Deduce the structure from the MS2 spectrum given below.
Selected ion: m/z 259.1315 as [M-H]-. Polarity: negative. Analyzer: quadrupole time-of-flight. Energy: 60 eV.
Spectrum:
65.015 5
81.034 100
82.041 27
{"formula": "C12H16N6O", "smiles": "N(C(=O)Nc1ccn(C)n1)c1ccnn1CC1CC1"}
